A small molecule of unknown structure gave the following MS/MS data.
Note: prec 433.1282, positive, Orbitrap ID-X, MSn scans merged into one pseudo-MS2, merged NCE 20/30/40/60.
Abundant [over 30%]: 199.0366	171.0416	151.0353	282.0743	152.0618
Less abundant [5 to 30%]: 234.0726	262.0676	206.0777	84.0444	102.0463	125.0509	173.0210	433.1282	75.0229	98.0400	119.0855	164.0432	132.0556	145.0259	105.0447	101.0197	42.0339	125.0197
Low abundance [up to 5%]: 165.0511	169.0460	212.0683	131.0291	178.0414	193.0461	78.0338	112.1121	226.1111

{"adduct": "[M+H]+", "formula": "C21H16F4N4O2", "smiles": "c1c(F)c(NC(=O)C2=C(C)NC(=O)CC2c2ccc(C(F)(F)F)cc2)cc2cn[nH]c12"}
